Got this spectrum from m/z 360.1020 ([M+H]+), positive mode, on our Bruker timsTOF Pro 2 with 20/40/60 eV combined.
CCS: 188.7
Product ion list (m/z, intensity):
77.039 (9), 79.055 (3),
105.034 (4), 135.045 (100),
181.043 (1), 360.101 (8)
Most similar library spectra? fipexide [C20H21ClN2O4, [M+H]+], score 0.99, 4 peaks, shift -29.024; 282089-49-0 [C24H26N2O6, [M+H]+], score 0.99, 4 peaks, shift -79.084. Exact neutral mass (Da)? 359.0940. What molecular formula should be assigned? C17H17N3O4S. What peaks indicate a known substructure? 135.045 = methylenedioxybenzyl or methoxybenzoyl; 77.039 = phenyl. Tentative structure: O=C(Cc1csc(N2CCCC2=O)n1)NCc1ccc2c(c1)OCO2.
